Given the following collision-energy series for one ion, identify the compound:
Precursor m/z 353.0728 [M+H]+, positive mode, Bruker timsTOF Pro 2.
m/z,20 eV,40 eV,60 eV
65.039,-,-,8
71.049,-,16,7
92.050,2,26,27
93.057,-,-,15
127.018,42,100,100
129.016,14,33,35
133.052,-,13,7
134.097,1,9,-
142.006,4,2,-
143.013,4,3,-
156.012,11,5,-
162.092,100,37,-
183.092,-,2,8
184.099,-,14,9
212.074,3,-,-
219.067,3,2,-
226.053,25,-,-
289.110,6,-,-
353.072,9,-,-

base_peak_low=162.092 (C10H12NO+); base_peak_high=127.018 (C9H3O+)
{"fragments": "226.053 C10H12NO3S+, 162.092 C10H12NO+, 156.012 C6H6NO2S+, 127.018 C9H3O+, 93.057 C6H7N+, 92.050 C6H6N+, 71.049 C4H7O+", "formula": "C16H17ClN2O3S", "smiles": "CCCC(=O)Nc1cccc(S(=O)(=O)Nc2cccc(Cl)c2)c1", "name": "N-{3-[(3-chlorophenyl)sulfamoyl]phenyl}butanamide"}
